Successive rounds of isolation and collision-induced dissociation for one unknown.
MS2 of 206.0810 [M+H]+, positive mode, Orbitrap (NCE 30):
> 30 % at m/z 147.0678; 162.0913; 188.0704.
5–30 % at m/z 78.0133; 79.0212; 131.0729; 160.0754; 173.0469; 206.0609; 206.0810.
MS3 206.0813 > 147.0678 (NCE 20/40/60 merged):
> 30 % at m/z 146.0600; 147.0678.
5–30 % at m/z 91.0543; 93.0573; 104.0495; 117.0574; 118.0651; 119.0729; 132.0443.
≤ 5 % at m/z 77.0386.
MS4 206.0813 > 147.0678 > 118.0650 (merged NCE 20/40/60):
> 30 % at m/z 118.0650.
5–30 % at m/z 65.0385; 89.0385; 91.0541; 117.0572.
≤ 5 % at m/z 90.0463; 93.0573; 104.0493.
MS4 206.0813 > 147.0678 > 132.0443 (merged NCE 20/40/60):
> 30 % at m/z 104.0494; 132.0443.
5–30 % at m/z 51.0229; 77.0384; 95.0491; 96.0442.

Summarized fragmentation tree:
C11H12NO3+ -(C2H3O2)-> C9H9NO+ -(CHO)-> C8H8N+
C11H12NO3+ -(C2H3O2)-> C9H9NO+ -(CH3)-> C8H6NO+
Assigned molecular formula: C11H11NO3. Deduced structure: COc1ccc2[nH]c(C)c(C(=O)O)c2c1. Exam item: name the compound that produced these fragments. 5-Methoxy-2-methyl-1H-indole-3-carboxylic acid.
